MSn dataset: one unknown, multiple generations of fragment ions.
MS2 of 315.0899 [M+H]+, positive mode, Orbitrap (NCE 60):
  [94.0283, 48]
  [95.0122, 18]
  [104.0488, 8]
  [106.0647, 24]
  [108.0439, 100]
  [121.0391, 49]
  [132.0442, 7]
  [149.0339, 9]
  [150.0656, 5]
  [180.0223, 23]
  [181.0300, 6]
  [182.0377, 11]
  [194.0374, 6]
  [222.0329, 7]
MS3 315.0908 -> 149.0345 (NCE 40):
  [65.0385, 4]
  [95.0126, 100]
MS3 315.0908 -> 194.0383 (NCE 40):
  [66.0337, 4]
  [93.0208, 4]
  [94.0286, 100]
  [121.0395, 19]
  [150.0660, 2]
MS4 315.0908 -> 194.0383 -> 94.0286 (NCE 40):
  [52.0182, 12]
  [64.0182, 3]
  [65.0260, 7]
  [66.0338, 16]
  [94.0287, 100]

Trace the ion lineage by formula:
C15H15N4O2S+ -(C7H7NO)-> C8H8N3OS+
Q: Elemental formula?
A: C15H14N4O2S
Q: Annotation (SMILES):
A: n1nc(SCC(=O)Nc2ccccc2)n(C)c1-c1ccco1
